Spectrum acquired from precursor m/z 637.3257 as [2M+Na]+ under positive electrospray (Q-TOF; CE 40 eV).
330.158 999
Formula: C19H21N3O
Precursor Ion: C38H42N6NaO2+
